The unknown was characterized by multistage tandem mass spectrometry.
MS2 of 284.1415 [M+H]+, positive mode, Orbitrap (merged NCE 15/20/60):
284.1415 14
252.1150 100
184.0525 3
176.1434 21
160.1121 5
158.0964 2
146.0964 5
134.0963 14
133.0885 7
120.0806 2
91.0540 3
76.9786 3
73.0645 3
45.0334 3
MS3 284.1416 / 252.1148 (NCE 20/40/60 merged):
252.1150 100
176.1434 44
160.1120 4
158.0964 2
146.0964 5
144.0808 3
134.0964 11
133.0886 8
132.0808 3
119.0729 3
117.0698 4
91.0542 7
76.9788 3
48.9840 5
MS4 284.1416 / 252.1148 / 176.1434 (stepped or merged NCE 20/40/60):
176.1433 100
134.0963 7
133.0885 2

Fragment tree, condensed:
C15H23ClNO2+, minus CH4O gives C14H19ClNO+, minus C2HClO gives C12H18N+
Formula	C15H22ClNO2
Name	Metolachlor
Smiles	O(C)CC(C)N(C(=O)CCl)c1c(C)cccc1CC
